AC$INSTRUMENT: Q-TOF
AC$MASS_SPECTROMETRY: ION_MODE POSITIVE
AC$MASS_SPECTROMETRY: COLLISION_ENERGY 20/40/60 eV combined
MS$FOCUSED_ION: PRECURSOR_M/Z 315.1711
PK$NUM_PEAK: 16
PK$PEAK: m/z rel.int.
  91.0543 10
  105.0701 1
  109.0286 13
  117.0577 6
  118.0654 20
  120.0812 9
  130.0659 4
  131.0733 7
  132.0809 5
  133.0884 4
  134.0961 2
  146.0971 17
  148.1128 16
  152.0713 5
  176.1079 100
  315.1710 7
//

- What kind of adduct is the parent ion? [M+H]+
- Calc. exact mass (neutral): 314.1630
- Which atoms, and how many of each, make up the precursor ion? C18H23N2O3+
- Which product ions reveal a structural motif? 91.0543 = benzyl/tropylium
- Which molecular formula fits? C18H22N2O3
- Propose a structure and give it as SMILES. C1CN(c2ccccc2CN(C)C(=O)c2ccc(C)o2)CCO1
- Identity: N,5-dimethyl-N-{[2-(morpholin-4-yl)phenyl]methyl}furan-2-carboxamide
